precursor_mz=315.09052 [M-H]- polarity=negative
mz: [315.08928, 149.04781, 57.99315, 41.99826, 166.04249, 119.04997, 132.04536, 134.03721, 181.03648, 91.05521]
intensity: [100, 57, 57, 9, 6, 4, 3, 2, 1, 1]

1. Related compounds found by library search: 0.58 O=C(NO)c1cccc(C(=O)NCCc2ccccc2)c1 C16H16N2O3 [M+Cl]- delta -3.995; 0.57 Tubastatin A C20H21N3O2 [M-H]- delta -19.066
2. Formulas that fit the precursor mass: C17H17ClN2O2 (-0.2 ppm), C12H14F2N4O4 (-1.6 ppm), C15H13FN4O3 (+2.0 ppm), C14H18ClFN2O3 (-3.8 ppm), C12H17ClF4N2O (+3.9 ppm); 26 CHNOPSFCl formulas within 5 ppm
3. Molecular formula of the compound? C17H17ClN2O2
4. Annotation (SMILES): O=C(NO)c1ccc(CN2CCCc3cc(Cl)ccc32)cc1
5. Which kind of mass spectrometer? Orbitrap ID-X, MSn scans merged into one pseudo-MS2
6. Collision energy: NCE 20/30/40/45/60 merged
